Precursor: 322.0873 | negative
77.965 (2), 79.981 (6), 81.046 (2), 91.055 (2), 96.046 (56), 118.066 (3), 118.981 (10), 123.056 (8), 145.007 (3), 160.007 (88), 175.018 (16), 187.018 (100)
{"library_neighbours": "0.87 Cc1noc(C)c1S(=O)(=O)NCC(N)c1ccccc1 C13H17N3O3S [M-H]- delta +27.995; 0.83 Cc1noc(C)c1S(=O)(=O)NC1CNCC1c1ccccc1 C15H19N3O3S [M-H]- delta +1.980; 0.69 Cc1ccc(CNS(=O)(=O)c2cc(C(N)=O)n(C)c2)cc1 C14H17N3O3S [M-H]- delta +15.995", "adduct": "[M-H]-", "candidate_formulas": "C22H13NO2 (-0.2 ppm), C14H23ClFNS2 (+0.4 ppm), C14H17N3O4S (+1.9 ppm), C6H17Cl2F2N9 (-1.9 ppm); 63 CHNOPSFCl formulas within 10 ppm", "formula": "C14H17N3O4S", "fragments": "187.018 C6H7N2O3S-; 175.018 C5H7N2O3S-; 160.007 C5H6NO3S-; 96.046 C5H6NO-; 79.981 H2NO2S-", "smiles": "Cc1noc(C)c1S(=O)(=O)NC(Cc1ccccc1)C(N)=O", "instrument": "Bruker timsTOF Pro 2", "collision_energy": "40 eV", "ccs": "166.8"}
